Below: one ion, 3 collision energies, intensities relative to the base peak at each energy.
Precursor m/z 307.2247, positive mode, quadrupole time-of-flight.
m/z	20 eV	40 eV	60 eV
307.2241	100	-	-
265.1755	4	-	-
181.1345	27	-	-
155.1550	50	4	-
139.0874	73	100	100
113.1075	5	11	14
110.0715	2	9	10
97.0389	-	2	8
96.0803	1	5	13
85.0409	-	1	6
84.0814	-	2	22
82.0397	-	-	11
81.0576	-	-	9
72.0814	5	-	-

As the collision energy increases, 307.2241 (C15H27N6O+) gives way to 139.0874 (C7H11N2O+) as the dominant ion.
Question: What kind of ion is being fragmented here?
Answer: [M+H]+
Question: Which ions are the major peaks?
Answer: 181.1345 C10H17N2O+, 155.1550 C9H19N2+, 139.0874 C7H11N2O+, 113.1075 C6H13N2+, 110.0715 C5H8N3+, 96.0803 C6H10N+, 84.0814 C5H10N+, 82.0397 C3H4N3+
Question: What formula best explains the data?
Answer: C15H26N6O
Question: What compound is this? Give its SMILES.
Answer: C1CCCN1C1CC(C)N(C(=O)NCc2cnn(CC)n2)C1
